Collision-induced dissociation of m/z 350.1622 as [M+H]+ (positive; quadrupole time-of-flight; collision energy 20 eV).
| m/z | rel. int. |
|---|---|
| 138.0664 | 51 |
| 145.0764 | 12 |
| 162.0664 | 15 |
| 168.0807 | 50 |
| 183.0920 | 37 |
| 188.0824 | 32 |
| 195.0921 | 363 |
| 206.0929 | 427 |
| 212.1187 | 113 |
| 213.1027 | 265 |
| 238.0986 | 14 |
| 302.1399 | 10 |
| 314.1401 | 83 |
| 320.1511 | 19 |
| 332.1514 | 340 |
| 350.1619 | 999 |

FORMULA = C19H19N5O2
SMILES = Cc1cc(C(=O)NC2CCOC2c2ccnn2-c2ccccc2)ncn1
